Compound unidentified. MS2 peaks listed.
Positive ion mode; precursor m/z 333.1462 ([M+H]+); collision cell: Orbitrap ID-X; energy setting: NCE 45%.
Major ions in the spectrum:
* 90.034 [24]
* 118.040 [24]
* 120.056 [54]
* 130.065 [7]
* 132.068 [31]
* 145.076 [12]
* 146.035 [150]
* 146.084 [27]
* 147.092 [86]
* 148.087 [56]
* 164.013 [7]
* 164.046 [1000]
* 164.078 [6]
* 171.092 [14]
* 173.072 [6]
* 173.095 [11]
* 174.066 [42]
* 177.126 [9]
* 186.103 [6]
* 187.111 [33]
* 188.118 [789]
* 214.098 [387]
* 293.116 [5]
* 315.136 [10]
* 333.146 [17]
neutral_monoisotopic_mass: 332.1386. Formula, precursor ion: C18H17N6O+. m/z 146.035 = C7H4N3O+. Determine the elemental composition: C18H16N6O. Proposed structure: Cc1cc(C)n(-c2ccc(NC(=O)c3[nH]nc4ncccc34)cc2)n1.
